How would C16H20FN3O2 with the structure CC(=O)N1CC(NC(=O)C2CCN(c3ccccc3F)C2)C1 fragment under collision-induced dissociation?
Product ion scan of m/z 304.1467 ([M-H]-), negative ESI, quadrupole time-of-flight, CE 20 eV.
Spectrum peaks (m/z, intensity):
strong (>30%): 304.1480 262.1368 233.1097
medium (5-30%): 207.0940 193.0993 187.0876 181.0971 110.0411 84.0452
weak (<5%): 181.1020 178.0675
Ion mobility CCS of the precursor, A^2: 178.4
